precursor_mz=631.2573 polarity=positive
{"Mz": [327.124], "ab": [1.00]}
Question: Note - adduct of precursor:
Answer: [2M+Na]+
Question: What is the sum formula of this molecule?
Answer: C15H17FN4O2
Question: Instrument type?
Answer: Bruker timsTOF Pro 2
Question: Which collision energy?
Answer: 40 eV
Question: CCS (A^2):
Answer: 258.5
